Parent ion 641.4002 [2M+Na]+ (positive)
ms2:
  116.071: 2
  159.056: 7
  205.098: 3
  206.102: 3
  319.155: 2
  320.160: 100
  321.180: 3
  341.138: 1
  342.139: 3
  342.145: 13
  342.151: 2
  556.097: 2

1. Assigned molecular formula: C16H27N3O3
2. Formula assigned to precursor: C32H54N6NaO6+
3. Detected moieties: urea; morpholine
4. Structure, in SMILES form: CCC1(C)CN(C(=O)NCC(C)c2c(C)noc2C)CCO1
5. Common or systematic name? N-[2-(3,5-dimethyl-1,2-oxazol-4-yl)propyl]-2-ethyl-2-methylmorpholine-4-carboxamide
6. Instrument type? Bruker timsTOF Pro 2
7. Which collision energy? 20 eV
8. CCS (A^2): 237.6
